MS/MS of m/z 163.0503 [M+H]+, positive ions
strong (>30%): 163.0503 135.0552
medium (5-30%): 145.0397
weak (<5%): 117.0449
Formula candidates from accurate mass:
C8H6N2O2 (+0.6 ppm)
What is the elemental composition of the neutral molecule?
C8H6N2O2
Give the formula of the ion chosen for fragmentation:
C8H7N2O2+
Propose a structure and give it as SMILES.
O=C(O)c1ccc2[nH]ccc2n1
Which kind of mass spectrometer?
Orbitrap ID-X
CE:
NCE 20
